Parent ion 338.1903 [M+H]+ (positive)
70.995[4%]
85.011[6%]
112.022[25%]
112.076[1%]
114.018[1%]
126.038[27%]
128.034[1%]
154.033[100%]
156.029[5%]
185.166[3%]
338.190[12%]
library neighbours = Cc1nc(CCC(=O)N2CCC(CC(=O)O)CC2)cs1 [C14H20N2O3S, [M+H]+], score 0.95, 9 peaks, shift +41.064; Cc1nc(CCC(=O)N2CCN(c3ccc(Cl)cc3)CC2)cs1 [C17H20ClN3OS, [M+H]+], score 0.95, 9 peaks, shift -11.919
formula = C17H27N3O2S
fragments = 185.166 C10H21N2O+, 154.033 C7H8NOS+, 126.038 C6H8NS+, 112.022 C5H6NS+
smiles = Cc1nc(CCC(=O)N2CCC(C(=O)N(C)C(C)C)CC2)cs1
instrument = Bruker timsTOF Pro 2
collision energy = stepped 20/40/60 eV
ccs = 182.2
